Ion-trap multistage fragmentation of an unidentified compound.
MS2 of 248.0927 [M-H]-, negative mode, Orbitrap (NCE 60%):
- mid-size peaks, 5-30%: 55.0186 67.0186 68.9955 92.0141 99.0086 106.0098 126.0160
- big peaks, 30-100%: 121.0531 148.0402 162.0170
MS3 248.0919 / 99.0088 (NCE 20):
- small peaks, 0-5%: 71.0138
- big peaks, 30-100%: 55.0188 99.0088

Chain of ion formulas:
C13H14NO4-, minus C9H11NO gives C4H3O3-
Which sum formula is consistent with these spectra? C13H15NO4. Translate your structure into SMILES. C1(C(=O)O)CC(=O)N(c2cc(C)ccc2OC)C1. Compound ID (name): 1-(2-methoxy-5-methylphenyl)-5-oxopyrrolidine-3-carboxylic acid.
